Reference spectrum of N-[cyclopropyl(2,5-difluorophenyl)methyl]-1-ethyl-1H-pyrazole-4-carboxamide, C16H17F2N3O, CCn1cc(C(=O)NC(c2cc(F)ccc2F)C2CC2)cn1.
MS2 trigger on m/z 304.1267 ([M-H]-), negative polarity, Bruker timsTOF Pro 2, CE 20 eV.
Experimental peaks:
92.026 : 0.13 | 113.020 : 0.28 | 120.058 : 0.22 | 162.035 : 0.28 | 190.066 : 1.00 |
190.069 : 0.39 | 217.077 : 0.74 | 217.086 : 0.21 | 243.079 : 0.36 | 243.082 : 0.23 |
256.085 : 0.12 | 304.127 : 0.29
